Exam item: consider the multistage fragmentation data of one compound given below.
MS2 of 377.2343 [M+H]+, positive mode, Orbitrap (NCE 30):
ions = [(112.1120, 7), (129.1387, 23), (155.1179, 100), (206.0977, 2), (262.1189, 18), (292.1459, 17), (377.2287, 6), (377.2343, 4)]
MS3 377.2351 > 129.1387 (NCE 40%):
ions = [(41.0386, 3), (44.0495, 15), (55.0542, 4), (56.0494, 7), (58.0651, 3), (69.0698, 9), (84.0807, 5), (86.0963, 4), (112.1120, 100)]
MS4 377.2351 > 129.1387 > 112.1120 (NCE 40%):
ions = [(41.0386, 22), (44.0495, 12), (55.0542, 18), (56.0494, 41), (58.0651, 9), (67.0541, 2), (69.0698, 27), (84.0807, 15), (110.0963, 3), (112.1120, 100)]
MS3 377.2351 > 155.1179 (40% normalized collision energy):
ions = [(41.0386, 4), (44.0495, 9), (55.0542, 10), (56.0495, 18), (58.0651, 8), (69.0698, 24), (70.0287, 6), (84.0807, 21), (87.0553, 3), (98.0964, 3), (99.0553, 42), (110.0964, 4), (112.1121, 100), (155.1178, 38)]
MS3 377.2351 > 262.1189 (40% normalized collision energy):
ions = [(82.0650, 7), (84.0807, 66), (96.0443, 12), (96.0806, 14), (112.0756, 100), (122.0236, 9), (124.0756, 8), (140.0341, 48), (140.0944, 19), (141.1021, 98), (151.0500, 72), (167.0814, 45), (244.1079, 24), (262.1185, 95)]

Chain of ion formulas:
C20H30FN4O2+ -(C13H13FN2O2)-> C7H17N2+ -(H3N)-> C7H14N+
C20H30FN4O2+ -(C12H15FN2O)-> C8H15N2O+
- Which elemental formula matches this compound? C20H29FN4O2
- Structure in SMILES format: O=C(NCCN1CCCCC1)NC1CCN(C(=O)c2ccccc2F)CC1
